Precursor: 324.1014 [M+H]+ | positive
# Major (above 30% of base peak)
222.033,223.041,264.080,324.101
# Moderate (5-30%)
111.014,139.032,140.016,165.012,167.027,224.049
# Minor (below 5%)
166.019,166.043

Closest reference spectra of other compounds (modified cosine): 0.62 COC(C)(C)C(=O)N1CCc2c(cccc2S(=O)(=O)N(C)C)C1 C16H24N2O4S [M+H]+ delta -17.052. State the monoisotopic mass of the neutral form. 323.0940. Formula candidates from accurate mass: C14H17N3O4S (+0.5 ppm), C9H20F2NO7P (-1.3 ppm), C14H15ClFN5O (-2.5 ppm), C15H13N7S (-3.7 ppm); 35 CHNOPSFCl formulas within 5 ppm. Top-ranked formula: C14H17N3O4S. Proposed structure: CCC(Sc1ccnc2c1c(=O)n(C)c(=O)n2C)C(=O)OC. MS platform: Orbitrap ID-X. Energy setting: stepped or merged NCE 20/45/60.
